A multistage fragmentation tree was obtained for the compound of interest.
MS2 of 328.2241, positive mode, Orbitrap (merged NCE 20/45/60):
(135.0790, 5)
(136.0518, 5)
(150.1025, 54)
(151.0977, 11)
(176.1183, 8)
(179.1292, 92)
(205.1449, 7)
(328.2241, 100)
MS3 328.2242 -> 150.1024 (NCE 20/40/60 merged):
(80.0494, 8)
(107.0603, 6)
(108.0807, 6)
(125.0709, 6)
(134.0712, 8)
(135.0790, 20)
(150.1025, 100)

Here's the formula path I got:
C17H26N7+ -(C9H14N4)-> C8H12N3+
Precursor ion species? [M+H]+. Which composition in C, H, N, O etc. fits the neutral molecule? C17H25N7. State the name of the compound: N-Ethyl-2-[4-(5-ethylpyrimidin-2-yl)piperazin-1-yl]-6-methylpyrimidin-4-amine. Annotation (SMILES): CCNc1cc(C)nc(N2CCN(c3ncc(CC)cn3)CC2)n1.
